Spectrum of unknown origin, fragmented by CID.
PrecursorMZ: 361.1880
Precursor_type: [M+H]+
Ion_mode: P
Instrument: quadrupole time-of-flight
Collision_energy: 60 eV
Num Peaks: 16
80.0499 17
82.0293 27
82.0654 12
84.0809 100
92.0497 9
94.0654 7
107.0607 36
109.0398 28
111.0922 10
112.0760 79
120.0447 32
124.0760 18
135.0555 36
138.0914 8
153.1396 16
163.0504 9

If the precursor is [M+H]+, then M = 361.1880 - 1.0073 = 360.1807 Da.
Only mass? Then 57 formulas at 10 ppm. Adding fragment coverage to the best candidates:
C11H24N10O2S +0.8 ppm, 100%
C18H24N4O4 +2.7 ppm, 100%
C16H21FN8O -4.2 ppm, 100%
C18H24F4N2O -4.9 ppm, 100%
C13H25ClN8O2 +5.1 ppm, 100%
Tied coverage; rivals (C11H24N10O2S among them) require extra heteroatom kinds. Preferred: C18H24N4O4, +2.7 ppm, RDBE 9.
Interpreting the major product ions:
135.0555 C7H7N2O+, loss of C11H18N2O3
120.0447 C7H6NO+, loss of C11H19N3O3
112.0760 C6H10NO+, loss of C12H15N3O3
109.0398 C5H5N2O+, loss of C13H20N2O3
107.0607 C6H7N2+, loss of C12H18N2O4
84.0809 C5H10N+, loss of C13H15N3O4; tetrahydropyridinium (piperidine type)
82.0293 C4H4NO+, loss of C14H21N3O3
Possible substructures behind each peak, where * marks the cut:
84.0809 *C1CCCN(*)C1
Structure: CCCNC(=O)C1CCCN(C(=O)CCc2nc(-c3ccoc3)no2)C1 (C18H24N4O4).
